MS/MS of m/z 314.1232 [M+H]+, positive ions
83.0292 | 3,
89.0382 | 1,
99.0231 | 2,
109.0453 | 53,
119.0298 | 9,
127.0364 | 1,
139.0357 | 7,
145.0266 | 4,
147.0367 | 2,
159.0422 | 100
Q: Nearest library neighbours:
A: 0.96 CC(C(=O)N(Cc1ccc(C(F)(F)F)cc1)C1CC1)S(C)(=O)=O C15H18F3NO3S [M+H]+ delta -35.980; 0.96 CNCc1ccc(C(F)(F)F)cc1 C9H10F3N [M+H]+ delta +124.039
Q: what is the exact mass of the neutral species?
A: 313.1150
Q: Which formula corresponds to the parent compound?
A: C13H14F3N5O
Q: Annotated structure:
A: Cc1nnnn1CC(=O)N(C)Cc1cccc(C(F)(F)F)c1
Q: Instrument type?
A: Bruker timsTOF Pro 2
Q: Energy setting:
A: 60 eV
Q: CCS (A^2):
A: 170.2
